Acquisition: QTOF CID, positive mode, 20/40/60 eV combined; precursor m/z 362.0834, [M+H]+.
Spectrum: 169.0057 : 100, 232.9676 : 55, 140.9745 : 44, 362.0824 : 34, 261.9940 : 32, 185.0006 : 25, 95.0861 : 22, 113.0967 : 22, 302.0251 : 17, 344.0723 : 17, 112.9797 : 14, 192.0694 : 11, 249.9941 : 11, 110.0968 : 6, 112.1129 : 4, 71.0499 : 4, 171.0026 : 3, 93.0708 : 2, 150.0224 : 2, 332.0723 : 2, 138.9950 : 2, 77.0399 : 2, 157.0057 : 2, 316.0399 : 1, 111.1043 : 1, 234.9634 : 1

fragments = 232.9676 C8H6ClO4S+, 169.0057 C8H6ClO2+, 140.9745 C6H2ClO2+
formula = C15H20ClNO5S
smiles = C1CCCC(CCNS(=O)(=O)c2cc3c(cc2Cl)OCCO3)O1
